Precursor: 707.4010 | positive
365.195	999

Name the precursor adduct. [2M+Na]+
Molecule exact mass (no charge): 342.2056
Identify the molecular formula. C19H26N4O2
Report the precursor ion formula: C38H52N8NaO4+
Note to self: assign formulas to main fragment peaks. 365.195 C19H26N4NaO2+
What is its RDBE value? 9
MS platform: Bruker timsTOF Pro 2
Energy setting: 20 eV
Collision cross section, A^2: 265.4
